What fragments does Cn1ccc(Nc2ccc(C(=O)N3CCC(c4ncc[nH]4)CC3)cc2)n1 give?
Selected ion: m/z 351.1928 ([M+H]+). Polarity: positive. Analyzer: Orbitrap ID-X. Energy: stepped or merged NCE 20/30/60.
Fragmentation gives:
200.082 <100>(C11H10N3O+)  172.087 <14>(C10H10N3+)  157.064 <12>(C9H7N3+)  131.060 <9>(C8H7N2+)  143.061 <7>(C9H7N2+)  145.076 <6>(C9H9N2+)  155.060 <5>(C10H7N2+)  104.050 <4>(C7H6N+)  171.079 <3>
